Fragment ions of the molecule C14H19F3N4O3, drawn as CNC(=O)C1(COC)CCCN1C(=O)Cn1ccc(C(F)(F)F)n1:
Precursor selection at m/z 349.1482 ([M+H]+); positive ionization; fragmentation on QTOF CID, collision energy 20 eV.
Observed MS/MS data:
abundant, over 30%: 290.1121 | less abundant, 5 to 30%: 114.0919,317.1228,318.1142,349.1490 | low abundance, up to 5%: 213.1246,258.0854
